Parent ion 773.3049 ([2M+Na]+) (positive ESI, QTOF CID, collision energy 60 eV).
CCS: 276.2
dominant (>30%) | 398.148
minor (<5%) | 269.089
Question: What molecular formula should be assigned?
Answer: C22H21N3O3
Question: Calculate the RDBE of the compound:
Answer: 14
Question: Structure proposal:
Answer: C1(NC(=O)c2nccc3ccccc23)CCN(Cc2ccc(OC)cc2)C1=O
Question: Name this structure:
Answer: N-{1-[(4-methoxyphenyl)methyl]-2-oxopyrrolidin-3-yl}isoquinoline-1-carboxamide
